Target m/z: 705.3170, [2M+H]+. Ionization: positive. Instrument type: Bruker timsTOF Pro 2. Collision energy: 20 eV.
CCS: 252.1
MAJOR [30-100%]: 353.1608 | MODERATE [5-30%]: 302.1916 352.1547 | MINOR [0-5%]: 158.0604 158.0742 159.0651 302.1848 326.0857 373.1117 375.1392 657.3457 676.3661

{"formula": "C19H20N4O3", "smiles": "Cc1nnc(C23COCC2CN(C(=O)c2cc4ccccc4n2C)C3)o1"}
